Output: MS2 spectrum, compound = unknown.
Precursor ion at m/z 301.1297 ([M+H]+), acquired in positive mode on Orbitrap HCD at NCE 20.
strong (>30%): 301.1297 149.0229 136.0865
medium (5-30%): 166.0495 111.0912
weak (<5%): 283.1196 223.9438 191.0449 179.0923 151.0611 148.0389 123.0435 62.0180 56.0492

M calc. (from [M+H]+): 301.1297 - 1.0073 = 300.1224 Da
There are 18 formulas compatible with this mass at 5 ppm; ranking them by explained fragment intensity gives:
C15H16N4O3 +0.6 ppm, 98%
C12H17FN4O4 -3.2 ppm, 97%
C13H18F2N4S +1.3 ppm, 94%
C7H18ClFN8O2 -0.3 ppm, 71%
C13H21N2O4P -4.9 ppm, 69%
C15H16N4O3 is favoured by the fragmentation data (+0.6 ppm; RDBE 10).
Fragments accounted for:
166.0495 C8H8NO3+, loss of C7H9N3
149.0229 C8H5O3+, loss of C7H12N4
136.0865 C7H10N3+, loss of C8H7NO3
111.0912 C6H11N2+, loss of C9H6N2O3
Possible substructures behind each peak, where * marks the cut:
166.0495 *NC(=O)c1ccc2c(c1)OCO2
149.0229 *C(=O)c1ccc2c(c1)OCO2
136.0865 *N=Cc1cn(CC)nc1C
111.0912 *c1cn(CC)nc1C
Final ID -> CCn1cc(C=NNC(=O)c2ccc3c(c2)OCO3)c(C)n1 | C15H16N4O3
